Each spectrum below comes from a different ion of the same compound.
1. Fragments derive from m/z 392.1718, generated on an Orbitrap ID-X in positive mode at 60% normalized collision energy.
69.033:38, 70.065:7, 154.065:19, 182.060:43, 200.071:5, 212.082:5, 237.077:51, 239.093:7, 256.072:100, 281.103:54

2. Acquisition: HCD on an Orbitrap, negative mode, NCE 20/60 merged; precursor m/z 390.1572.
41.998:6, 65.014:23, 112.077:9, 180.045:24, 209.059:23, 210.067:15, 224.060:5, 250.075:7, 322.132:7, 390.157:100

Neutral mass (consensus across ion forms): 391.1645 from 392.1718 as [M+H]+; 391.1645 from 390.1572 as [M-H]-
{"formula": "C21H21N5O3", "fragments": "from the [M-H]- precursor, 322.132 C17H16N5O2-, 210.067 C12H8N3O-, 209.059 C12H7N3O-, 112.077 C6H10NO-, 41.998 CNO-", "smiles": "O=C(c1cc2nc(-c3ccccc3)cc(=O)n2[nH]1)N1CCN(C(=O)C2CC2)CC1"}
